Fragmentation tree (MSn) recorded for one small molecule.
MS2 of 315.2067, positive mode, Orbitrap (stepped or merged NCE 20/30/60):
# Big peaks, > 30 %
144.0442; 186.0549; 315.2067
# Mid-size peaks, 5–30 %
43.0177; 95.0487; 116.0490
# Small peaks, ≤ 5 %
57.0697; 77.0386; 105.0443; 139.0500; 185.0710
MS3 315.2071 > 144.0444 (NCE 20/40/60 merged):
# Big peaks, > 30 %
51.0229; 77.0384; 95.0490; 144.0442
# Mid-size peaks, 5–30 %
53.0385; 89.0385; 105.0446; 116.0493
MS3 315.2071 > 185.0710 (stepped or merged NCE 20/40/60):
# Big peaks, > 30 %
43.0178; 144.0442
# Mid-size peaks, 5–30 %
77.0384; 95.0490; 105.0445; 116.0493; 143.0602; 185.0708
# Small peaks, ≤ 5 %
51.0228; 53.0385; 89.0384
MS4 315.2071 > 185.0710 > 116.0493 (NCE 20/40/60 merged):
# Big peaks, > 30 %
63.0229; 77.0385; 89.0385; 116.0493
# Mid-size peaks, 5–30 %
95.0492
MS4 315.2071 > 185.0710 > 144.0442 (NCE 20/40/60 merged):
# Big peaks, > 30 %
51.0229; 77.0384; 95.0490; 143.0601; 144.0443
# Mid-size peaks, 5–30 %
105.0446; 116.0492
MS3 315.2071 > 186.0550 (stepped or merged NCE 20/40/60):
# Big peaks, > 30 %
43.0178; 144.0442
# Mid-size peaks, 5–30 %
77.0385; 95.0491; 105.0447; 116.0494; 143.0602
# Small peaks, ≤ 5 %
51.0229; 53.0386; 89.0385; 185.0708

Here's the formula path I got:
C19H27N2O2+ -(C10H21NO)-> C9H6NO+
C19H27N2O2+ -(C8H18O)-> C11H9N2O+ -(C3H3NO)-> C8H6N+
C19H27N2O2+ -(C8H18O)-> C11H9N2O+ -(C2H3N)-> C9H6NO+
C19H27N2O2+ -(C8H19N)-> C11H8NO2+
1. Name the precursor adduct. [M+H]+
2. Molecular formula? C19H26N2O2
3. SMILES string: CCCCC(CC)CNC(=O)c1c(-c2ccccc2)noc1C
